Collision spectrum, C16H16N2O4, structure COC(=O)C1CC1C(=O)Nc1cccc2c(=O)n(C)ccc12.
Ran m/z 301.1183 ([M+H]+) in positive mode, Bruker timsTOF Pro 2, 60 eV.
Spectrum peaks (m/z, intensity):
Tall (above 30% of base peak): [77.0400 104.0502 106.0663 116.0503 118.0660 128.0497 130.0671 131.0615 132.0450 134.0614 145.0763 147.0685 159.0551 160.0645 167.0742 173.0725 174.0794 175.0874 185.0712 198.0800]
CCS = 176.6
